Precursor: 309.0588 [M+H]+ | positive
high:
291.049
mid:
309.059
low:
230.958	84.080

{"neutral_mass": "308.0524", "formula": "C14H17BrN2O", "fragments": "291.049 C14H16BrN2+", "groups": "alcohol, tertiary amine, benzene ring, indole, pyrrolidine, aryl bromide", "smiles": "CN1CCCC1C(O)c1c[nH]c2ccc(Br)cc12", "instrument": "Orbitrap ID-X", "collision_energy": "15% (normalized)"}
